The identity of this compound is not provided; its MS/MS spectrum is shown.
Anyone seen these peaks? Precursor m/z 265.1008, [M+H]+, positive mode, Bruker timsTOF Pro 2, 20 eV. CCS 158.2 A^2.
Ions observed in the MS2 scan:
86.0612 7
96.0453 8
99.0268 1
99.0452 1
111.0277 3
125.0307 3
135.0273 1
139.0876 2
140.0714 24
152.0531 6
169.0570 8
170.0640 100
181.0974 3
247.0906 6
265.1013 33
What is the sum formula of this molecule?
C13H16N2O2S
Enter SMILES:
N#CCCCC(=O)N1CCOC(c2cccs2)C1
